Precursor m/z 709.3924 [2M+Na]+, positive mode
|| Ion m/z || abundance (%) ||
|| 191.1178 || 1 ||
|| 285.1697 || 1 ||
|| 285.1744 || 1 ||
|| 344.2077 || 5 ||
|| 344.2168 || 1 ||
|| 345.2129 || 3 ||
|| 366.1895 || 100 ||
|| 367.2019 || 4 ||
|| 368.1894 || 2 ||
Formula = C18H25N5O2
Groups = amide, aniline nitrogen, benzene ring, pyrazole
Smiles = Cc1cccc(N(CCC(N)=O)CC(=O)Nc2c(C)nn(C)c2C)c1
Instrument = Bruker timsTOF Pro 2
Collision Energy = 40 eV
Ccs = 264.1
